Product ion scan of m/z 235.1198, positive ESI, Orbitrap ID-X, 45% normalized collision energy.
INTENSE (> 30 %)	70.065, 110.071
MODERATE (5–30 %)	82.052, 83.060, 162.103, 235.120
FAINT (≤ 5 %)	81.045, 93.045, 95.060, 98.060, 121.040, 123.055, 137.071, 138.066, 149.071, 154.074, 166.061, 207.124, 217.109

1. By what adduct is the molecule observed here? [M+H]+
2. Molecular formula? C11H14N4O2
3. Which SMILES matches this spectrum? O=C1NC(Cc2cnc[nH]2)C(=O)N2CCCC12
4. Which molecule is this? Cyclo(his-pro)
